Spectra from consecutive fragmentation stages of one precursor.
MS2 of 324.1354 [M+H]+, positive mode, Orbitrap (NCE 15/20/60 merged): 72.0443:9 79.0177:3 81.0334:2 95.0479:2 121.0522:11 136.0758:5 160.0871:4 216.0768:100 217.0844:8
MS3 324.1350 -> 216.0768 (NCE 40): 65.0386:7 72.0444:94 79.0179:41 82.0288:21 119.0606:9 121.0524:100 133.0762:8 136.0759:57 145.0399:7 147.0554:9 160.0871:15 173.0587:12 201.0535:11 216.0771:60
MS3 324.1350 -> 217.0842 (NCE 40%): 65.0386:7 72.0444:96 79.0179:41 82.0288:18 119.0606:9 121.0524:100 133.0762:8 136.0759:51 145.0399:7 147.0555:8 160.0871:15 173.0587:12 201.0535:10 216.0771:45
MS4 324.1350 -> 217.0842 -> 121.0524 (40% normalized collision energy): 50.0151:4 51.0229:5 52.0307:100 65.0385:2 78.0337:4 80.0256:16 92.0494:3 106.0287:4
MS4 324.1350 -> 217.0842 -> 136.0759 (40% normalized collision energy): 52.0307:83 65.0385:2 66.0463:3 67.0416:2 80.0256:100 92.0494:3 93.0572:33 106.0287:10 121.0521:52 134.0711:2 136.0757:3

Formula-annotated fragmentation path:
C18H18N3O3+ -(C7H8O)-> C11H10N3O2+
C18H18N3O3+ -(C7H7O)-> C11H11N3O2+
Predicted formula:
C18H17N3O3
Compound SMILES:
Cc1ccccc1OCc1ccc(-c2nc(C#N)c(N(C)C)o2)o1
